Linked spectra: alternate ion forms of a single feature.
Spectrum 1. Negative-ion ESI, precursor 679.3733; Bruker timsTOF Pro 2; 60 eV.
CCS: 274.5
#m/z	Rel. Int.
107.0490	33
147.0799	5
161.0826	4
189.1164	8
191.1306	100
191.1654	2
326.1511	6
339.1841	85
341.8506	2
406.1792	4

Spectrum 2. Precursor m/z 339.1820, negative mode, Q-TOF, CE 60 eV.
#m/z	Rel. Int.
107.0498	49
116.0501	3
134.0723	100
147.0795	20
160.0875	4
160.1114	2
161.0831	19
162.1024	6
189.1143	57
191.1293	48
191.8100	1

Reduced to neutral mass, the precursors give 340.1903 from 679.3733 as [2M-H]-, 340.1893 from 339.1820 as [M-H]-.
{"formula": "C19H24N4O2", "fragments": "from the [2M-H]- precursor, 339.1841 C19H23N4O2-; 191.1306 C10H15N4-; 189.1164 C10H13N4-; 161.0826 C8H9N4-; 107.0490 C7H7O-", "smiles": "Cc1ccccc1OCC(=O)N1CCC(c2n[nH]c(C3CC3)n2)CC1"}
